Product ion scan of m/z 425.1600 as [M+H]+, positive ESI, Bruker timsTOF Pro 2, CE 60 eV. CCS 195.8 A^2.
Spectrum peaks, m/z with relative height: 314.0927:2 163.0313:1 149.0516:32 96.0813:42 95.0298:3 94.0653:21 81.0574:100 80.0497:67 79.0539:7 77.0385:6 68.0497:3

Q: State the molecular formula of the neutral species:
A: C20H20F4N4O2
Q: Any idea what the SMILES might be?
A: C#CCCN(C)CC(=O)N1CCC(c2nc(-c3cccc(F)c3)no2)(C(F)(F)F)C1
